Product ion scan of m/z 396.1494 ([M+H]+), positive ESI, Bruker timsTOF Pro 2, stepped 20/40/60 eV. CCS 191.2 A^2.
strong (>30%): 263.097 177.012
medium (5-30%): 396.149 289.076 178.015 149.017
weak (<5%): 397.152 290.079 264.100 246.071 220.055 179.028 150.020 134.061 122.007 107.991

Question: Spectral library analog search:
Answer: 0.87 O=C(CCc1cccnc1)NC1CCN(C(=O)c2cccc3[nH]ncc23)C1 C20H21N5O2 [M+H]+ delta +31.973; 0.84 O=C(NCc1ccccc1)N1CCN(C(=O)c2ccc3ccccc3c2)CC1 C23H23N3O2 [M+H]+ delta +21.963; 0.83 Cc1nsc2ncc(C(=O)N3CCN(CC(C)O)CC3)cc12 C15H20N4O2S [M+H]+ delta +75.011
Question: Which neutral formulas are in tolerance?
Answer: C20H21N5O2S (+1.3 ppm), C13H24ClFN7O2P (+5.0 ppm), C16H21N5O7 (-5.0 ppm), C17H22ClF4N3O (+8.5 ppm); 128 CHNOPSFCl formulas within 10 ppm
Question: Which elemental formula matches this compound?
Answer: C20H21N5O2S
Question: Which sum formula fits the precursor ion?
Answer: C20H22N5O2S+
Question: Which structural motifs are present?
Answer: amide; urea; benzene ring; pyridine; piperazine
Question: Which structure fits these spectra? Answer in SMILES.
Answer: Cc1cccc(NC(=O)N2CCN(C(=O)c3cnc4snc(C)c4c3)CC2)c1
